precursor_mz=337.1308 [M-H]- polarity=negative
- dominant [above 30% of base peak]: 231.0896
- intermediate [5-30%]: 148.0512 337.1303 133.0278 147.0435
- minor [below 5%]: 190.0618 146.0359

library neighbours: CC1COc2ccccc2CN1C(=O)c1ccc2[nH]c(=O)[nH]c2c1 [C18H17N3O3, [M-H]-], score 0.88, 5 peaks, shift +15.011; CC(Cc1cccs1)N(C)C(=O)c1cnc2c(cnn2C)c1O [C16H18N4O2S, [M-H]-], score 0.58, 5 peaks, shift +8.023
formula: C18H18N4O3
smiles: c1nc2c(cnn2C)c(O)c1C(=O)N1Cc2ccccc2OCC1C
instrument: Bruker timsTOF Pro 2
collision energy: stepped 20/40/60 eV
ccs: 181.2
